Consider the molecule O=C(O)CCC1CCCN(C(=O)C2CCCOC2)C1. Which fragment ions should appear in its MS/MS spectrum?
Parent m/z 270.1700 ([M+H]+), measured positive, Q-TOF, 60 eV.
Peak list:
BIG PEAKS (30-100%):
96.0811
MID-SIZE PEAKS (5-30%):
79.0548 81.0703 95.0860 67.0547 77.0387 81.0575 140.1077 93.0696 80.0495
SMALL PEAKS (0-5%):
112.1123 91.0542 84.0817 85.0649 65.0392 123.0806 110.0969
